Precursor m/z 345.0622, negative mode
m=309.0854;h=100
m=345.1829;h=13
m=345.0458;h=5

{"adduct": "[M+Cl]-", "formula": "C15H13F3N2O2", "neutral_losses": "ClH (hydrogen chloride) to 309.0854", "rdbe": "9", "smiles": "COc1ccc(Nc2cccc(C(F)(F)F)c2)c(C(N)=O)c1", "instrument": "Orbitrap ID-X", "collision_energy": "20% (normalized)"}
